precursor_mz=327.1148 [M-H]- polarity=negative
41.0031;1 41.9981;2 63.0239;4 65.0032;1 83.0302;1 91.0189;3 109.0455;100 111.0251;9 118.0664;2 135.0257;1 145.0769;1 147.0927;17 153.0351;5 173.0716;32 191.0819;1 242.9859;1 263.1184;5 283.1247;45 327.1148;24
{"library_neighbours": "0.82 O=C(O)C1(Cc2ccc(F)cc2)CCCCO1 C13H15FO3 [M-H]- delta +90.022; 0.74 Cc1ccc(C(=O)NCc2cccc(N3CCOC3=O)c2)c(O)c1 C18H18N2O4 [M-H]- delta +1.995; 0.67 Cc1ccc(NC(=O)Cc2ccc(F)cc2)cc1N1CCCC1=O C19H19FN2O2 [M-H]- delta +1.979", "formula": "C18H17FN2O3", "precursor_ion": "C18H16FN2O3-", "neutral_losses": "CO2 (carbon dioxide) to 283.1247", "diagnostic_ions": "41.9981 = cyanate", "smiles": "O=C(Cc1ccc(F)cc1)NCc1ccc(C(=O)O)c(C2CC2)n1", "instrument": "Orbitrap ID-X, MSn scans merged into one pseudo-MS2", "collision_energy": "NCE 20/30/40/60 merged"}
